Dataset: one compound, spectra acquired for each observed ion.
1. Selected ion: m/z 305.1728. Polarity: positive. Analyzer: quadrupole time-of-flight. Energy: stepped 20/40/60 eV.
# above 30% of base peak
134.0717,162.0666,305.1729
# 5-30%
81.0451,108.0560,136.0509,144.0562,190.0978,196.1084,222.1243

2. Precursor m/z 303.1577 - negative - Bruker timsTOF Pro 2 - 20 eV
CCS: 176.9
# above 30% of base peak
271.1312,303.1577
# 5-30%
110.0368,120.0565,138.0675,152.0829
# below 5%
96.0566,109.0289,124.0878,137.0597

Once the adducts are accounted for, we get 304.1655 from 305.1728 as [M+H]+, 304.1650 from 303.1577 as [M-H]-.
What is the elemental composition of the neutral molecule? C14H20N6O2
Fragment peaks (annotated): from the [M-H]- precursor, 271.1312 C13H15N6O-, 152.0829 C7H10N3O-, 138.0675 C6H8N3O-, 120.0565 C6H6N3-, 110.0368 C4H4N3O-
Putative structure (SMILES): CCOc1cncc(N2CC(OC)CC2c2nc(C)n[nH]2)n1
Structure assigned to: 2-ethoxy-6-[(2S,4R)-4-methoxy-2-(3-methyl-1H-1,2,4-triazol-5-yl)pyrrolidin-1-yl]pyrazine
